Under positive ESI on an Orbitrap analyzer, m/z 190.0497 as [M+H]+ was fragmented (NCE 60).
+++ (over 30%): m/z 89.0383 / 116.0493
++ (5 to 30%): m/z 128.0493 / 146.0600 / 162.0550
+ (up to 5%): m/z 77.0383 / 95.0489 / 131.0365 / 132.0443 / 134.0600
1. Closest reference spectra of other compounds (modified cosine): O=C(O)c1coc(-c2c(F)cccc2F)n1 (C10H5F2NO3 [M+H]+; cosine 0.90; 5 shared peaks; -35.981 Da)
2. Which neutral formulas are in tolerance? C8H9F2NS (+0.2 ppm), C10H7NO3 (-0.9 ppm), C5H8ClN5O (+3.6 ppm)
3. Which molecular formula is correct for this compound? C10H7NO3
4. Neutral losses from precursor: CO (carbon monoxide) to 162.0550; CO2 (carbon dioxide) to 146.0600
5. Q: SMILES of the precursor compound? O=C(O)c1ncc2ccccc2c1O
